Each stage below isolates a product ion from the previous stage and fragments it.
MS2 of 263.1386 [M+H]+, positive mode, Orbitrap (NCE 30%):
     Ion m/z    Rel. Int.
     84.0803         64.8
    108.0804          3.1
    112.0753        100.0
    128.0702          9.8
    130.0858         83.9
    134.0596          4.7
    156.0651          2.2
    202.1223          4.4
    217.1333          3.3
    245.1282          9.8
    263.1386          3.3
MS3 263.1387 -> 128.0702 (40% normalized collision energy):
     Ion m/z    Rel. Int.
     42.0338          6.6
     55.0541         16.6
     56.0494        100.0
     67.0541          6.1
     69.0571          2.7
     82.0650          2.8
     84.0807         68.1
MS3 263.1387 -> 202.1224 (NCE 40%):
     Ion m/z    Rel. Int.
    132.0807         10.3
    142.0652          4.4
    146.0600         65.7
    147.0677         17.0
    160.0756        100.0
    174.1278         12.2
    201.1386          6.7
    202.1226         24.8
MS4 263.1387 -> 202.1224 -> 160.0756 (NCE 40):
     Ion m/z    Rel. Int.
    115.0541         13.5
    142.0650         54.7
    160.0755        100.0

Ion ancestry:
C14H19N2O3+ -(C8H9NO)-> C6H10NO2+
C14H19N2O3+ -(CH3NO2)-> C13H16NO+ -(C3H6)-> C10H10NO+
formula	C14H18N2O3
smiles	Cc1cccc(NC(=O)N2CCCC(C(=O)O)C2)c1
